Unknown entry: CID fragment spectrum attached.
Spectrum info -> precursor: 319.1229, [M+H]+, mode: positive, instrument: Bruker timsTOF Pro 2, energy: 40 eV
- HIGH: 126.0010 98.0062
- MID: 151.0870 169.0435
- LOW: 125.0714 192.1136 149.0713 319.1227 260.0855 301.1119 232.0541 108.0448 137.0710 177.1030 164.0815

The [M+H]+ assignment implies a neutral mass of 319.1229 - 1.0073 = 318.1156 Da.
Formula: C15H18N4O2S, +1.8 ppm, RDBE 9 (one of 58 candidates at 10 ppm).
Key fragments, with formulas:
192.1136 C10H14N3O+, loss of C5H5NOS
169.0435 C7H9N2OS+, loss of C8H10N2O
151.0870 C8H11N2O+, loss of C7H8N2OS
126.0010 C5H4NOS+, loss of C10H15N3O
125.0714 C6H9N2O+, loss of C9H10N2OS
98.0062 C4H4NS+, loss of C11H15N3O2
Likely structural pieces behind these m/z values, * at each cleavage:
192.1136 *N1CCN(c2cc(OC)ccn2)CC1
126.0010 *C(=O)c1cnc(C)s1
125.0714 *N(*)c1cc(OC)ccn1
98.0062 *c1cnc(C)s1
Verdict: N1(C(=O)c2cnc(C)s2)CCN(c2cc(OC)ccn2)CC1 (formula C15H18N4O2S).
